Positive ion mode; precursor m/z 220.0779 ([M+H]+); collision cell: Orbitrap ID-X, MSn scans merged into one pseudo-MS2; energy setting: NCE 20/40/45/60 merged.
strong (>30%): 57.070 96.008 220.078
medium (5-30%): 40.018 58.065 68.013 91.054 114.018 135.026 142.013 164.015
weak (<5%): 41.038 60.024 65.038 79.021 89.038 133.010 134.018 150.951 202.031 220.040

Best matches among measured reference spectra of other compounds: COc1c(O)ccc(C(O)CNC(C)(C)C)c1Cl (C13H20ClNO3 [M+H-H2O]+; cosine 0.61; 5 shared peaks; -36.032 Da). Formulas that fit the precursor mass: C9H11F2NO3 (-0.3 ppm), C7H13F4NS (+0.6 ppm), C5H10FN7S (+1.7 ppm), C4H12ClF2N5O (+3.6 ppm); 5 CHNOPSFCl formulas within 5 ppm. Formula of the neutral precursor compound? C9H11F2NO3. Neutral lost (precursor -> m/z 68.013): C6H10F2O2. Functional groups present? carboxylic acid. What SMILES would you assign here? CC(C)(C)c1nc(C(F)F)c(C(=O)O)o1.
